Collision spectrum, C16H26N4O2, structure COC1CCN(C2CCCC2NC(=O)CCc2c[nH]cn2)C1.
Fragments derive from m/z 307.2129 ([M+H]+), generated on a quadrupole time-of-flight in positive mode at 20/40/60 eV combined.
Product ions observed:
307.213 73;
206.129 100;
168.138 5;
140.083 3;
136.112 3;
123.056 59;
122.072 22;
95.061 18;
84.081 14;
82.053 8;
81.045 42;
67.055 3
